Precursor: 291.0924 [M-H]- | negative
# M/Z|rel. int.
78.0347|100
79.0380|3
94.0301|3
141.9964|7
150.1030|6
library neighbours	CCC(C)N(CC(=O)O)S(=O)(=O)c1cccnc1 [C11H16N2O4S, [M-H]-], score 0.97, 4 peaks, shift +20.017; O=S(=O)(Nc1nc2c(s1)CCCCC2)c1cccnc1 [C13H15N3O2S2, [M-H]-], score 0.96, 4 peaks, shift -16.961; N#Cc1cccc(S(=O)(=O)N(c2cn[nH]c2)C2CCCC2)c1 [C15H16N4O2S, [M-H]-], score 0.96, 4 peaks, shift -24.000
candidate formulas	C13H22ClO3P (+0.6 ppm), C13H16N4O2S (+1.0 ppm), C8H19F3N4S2 (-2.2 ppm), C9H16N4O7 (-7.6 ppm); 39 CHNOPSFCl formulas within 10 ppm
formula	C13H16N4O2S
fragments	150.1030 C8H12N3-, 141.9964 C5H4NO2S-, 78.0347 C5H4N-
smiles	O=S(=O)(Nc1cc(C2CCCC2)[nH]n1)c1cccnc1
name	N-(5-cyclopentyl-1H-pyrazol-3-yl)pyridine-3-sulfonamide
instrument	Bruker timsTOF Pro 2
collision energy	60 eV
ccs	243.4
